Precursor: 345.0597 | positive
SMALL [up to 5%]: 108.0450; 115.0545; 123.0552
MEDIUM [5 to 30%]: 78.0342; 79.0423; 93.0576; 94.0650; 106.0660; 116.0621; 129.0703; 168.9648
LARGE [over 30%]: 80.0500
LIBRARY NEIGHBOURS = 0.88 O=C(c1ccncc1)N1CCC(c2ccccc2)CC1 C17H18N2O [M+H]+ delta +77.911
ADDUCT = [M+H]+
FORMULA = C17H17BrN2O
PRECURSOR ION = C17H18BrN2O+
FRAGMENTS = 168.9648 C7H6Br+; 116.0621 C9H8+; 94.0650 C6H8N+; 80.0500 C5H6N+; 79.0423 C5H5N+
SMILES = O=C(c1ccncc1)N1CCC(c2ccc(Br)cc2)CC1
INSTRUMENT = Bruker timsTOF Pro 2
COLLISION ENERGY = 60 eV
CCS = 186.5
